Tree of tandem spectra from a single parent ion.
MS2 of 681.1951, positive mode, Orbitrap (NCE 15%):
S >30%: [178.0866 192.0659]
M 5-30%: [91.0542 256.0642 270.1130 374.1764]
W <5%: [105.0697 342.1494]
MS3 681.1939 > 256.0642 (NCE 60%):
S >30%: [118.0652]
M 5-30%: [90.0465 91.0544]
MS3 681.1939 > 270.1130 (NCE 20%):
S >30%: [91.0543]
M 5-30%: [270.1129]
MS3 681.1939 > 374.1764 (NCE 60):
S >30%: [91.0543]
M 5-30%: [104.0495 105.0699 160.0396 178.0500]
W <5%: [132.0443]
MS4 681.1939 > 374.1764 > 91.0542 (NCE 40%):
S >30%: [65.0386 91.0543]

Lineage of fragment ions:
C34H37N2O9S2+ -(C23H23NO5S)-> C11H14NO4S+
C34H37N2O9S2+ -(C18H21NO6S2)-> C16H16NO3+
ADDUCT	[M+H]+
FORMULA	C34H36N2O9S2
SMILES	COC(=O)CN(c1ccc(CN(c2ccc(OCc3ccc(C)cc3)c(C(=O)OC)c2)S(=O)(=O)Cc2ccccc2)cc1)S(C)(=O)=O
NAME	PTP1B-IN-2
